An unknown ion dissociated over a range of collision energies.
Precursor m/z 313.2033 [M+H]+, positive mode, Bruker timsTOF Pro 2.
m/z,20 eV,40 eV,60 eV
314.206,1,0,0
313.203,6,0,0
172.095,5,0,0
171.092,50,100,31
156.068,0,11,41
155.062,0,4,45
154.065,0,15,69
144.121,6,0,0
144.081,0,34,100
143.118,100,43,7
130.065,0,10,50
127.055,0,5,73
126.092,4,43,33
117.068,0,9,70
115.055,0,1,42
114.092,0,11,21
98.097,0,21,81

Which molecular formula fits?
C18H24N4O
Structural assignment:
Cc1ccc(-c2n[nH]cc2CN2CC(C(N)=O)CCC2C)cc1
